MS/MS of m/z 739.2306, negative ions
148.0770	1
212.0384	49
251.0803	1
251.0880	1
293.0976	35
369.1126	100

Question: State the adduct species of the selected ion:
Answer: [2M-H]-
Question: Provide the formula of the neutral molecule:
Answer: C16H22N2O6S
Question: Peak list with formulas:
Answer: 369.1126 C16H21N2O6S-; 212.0384 C9H10NO3S-
Question: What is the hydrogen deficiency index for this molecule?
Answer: 7
Question: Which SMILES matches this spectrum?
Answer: COCC1(C(=O)O)CCCN1S(=O)(=O)c1cc(NC(C)=O)ccc1C
Question: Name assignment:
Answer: 1-(5-acetamido-2-methylbenzenesulfonyl)-2-(methoxymethyl)pyrrolidine-2-carboxylic acid
Question: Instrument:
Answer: Bruker timsTOF Pro 2
Question: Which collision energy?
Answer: 40 eV
Question: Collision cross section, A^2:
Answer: 253.8
